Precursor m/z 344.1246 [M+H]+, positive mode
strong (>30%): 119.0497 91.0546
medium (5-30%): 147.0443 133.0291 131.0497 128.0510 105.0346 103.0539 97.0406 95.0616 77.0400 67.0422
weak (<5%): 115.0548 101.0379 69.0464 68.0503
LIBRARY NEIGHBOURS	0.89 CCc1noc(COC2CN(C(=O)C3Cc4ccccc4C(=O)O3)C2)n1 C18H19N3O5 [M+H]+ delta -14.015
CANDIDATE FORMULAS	C23H15F2N (+0.2 ppm), C17H17N3O5 (+1.5 ppm), C14H18FN3O6 (-1.9 ppm), C10H14F5N7O (-2.0 ppm); 71 CHNOPSFCl formulas within 10 ppm
FORMULA	C17H17N3O5
PRECURSOR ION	C17H18N3O5+
FRAGMENTS	147.0443 C9H7O2+, 133.0291 C8H5O2+, 131.0497 C9H7O+, 128.0510 C9H6N+, 119.0497 C8H7O+, 103.0539 C8H7+, 97.0406 C4H5N2O+, 91.0546 C7H7+
SMILES	Cc1noc(COC2CN(C(=O)C3Cc4ccccc4C(=O)O3)C2)n1
NAME	3-{3-[(3-methyl-1,2,4-oxadiazol-5-yl)methoxy]azetidine-1-carbonyl}-3,4-dihydro-1H-2-benzopyran-1-one
INSTRUMENT	Bruker timsTOF Pro 2
COLLISION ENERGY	60 eV
CCS	172.4
